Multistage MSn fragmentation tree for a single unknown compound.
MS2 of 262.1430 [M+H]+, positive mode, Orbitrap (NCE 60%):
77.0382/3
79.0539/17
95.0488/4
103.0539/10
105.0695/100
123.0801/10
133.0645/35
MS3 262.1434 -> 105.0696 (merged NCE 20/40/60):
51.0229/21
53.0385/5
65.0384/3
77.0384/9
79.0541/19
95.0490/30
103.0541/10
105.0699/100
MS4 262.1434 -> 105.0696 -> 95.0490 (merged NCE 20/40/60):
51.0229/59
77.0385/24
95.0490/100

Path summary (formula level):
C15H20NO3+ -(C7H11NO3)-> C8H9+
1. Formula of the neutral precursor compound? C15H19NO3
2. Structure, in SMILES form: Cc1cccc(C(=O)N2CCCCC2C(=O)O)c1C
3. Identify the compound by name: 1-(2,3-DIMETHYLBENZOYL)PIPERIDINE-2-CARBOXYLIC ACID
